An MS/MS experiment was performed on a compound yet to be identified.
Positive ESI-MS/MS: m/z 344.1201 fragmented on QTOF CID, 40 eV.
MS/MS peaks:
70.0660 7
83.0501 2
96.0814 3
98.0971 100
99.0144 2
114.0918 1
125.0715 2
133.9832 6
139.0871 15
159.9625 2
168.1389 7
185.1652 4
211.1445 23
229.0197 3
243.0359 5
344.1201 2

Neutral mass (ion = [M+H]+): 344.1201 - 1.0073 = 343.1128 Da.
Formula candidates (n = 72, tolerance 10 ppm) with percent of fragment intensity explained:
C10H19F2N5O4S +0.7 ppm, 100%
C15H22ClN3O2S +2.0 ppm, 100%
C13H21N5O2S2 -2.5 ppm, 100%
C14H22N3O3PS +2.5 ppm, 100%
Fragments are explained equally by C15H22ClN3O2S and C13H21N5O2S2; identified formula C15H22ClN3O2S (+2.0 ppm, RDBE 6).
Annotated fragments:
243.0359 C10H12ClN2OS+, loss of C5H11NO
211.1445 C11H19N2O2+, loss of C4H4ClNS
168.1389 C10H18NO+, loss of C5H5ClN2OS
139.0871 C7H11N2O+, loss of C8H12ClNOS
133.9832 C4H5ClNS+, loss of C11H18N2O2
98.0971 C6H12N+, loss of C9H11ClN2O2S
70.0660 C4H8N+, loss of C11H15ClN2O2S
Pieces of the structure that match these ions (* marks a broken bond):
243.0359 *CCC(CC*)NC(=O)Nc1ccsc1Cl
211.1445 *C(=O)NC1CCN(CC2CCOC2)CC1
168.1389 *C1CCN(CC2CCOC2)CC1
139.0871 *CN1CCC(NC(*)=O)CC1
Annotation: O=C(Nc1ccsc1Cl)NC1CCN(CC2CCOC2)CC1, C15H22ClN3O2S
